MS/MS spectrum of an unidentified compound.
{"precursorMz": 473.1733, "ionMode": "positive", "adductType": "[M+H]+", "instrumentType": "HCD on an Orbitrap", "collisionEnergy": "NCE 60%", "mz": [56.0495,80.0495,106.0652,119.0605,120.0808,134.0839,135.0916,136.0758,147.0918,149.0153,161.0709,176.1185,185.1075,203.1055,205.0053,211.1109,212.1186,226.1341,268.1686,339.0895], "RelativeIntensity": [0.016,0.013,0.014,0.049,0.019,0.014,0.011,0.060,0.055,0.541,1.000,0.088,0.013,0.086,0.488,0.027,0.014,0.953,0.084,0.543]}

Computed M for [M+H]+: 473.1733 - 1.0073 = 472.1660
Formula: C27H25ClN4O2, -1.2 ppm, RDBE 17 (one of 155 candidates at 5 ppm).
Identify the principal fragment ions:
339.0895 C19H16ClN2O2+, loss of C8H10N2
226.1341 C14H16N3+, loss of C13H10ClNO2
205.0053 C11H6ClO2+, loss of C16H20N4
176.1185 C10H14N3+, loss of C17H12ClNO2
149.0153 C9H6Cl+, loss of C18H20N4O2
147.0918 C9H11N2+, loss of C18H15ClN2O2
119.0605 C7H7N2+, loss of C20H19ClN2O2
What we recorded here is MK2-IN-1, with formula C27H25ClN4O2 and SMILES O=C(c1ccc(-c2ccc(Cl)cc2)o1)N(Cc1ccccn1)c1ccc(N2CCNCC2)cc1.
